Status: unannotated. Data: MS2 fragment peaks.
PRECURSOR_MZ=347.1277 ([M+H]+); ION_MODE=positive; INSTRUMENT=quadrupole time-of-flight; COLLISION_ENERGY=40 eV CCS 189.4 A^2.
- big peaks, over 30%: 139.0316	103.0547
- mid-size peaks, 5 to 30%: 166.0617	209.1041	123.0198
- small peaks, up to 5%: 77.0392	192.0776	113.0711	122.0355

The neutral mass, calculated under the [M+H]+ assumption, is 347.1277 - 1.0073 = 346.1204 Da.
The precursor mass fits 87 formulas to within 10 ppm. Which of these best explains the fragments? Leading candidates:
C10H19ClN10S +0.2 ppm, 100%
C12H16F2N6O4 +0.9 ppm, 100%
C14H22N2O6S +1.6 ppm, 100%
C17H19ClN4O2 +2.2 ppm, 100%
C15H18N6O2S -2.2 ppm, 100%
Fragments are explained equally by C17H19ClN4O2 and C10H19ClN10S; identified formula C17H19ClN4O2 (+2.2 ppm, RDBE 10).
Product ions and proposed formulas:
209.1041 C9H13N4O2+, loss of C8H7Cl
166.0617 C7H8N3O2+, loss of C10H12ClN
139.0316 C8H8Cl+, loss of C9H12N4O2
123.0198 C5H3N2O2+, loss of C12H17ClN2
103.0547 C8H7+, loss of C9H13ClN4O2
77.0392 C6H5+, loss of C11H15ClN4O2; phenyl
Substructures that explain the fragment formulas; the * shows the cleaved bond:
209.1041 *N1CCN(C(=O)c2ccc(=O)[nH]n2)CC1
139.0316 *C(C)c1ccc(Cl)cc1
123.0198 *C(=O)c1ccc(=O)[nH]n1
103.0547 *c1ccc(C(*)C)cc1
Candidate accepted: CC(c1ccc(Cl)cc1)N1CCN(C(=O)c2ccc(=O)[nH]n2)CC1, C17H19ClN4O2.
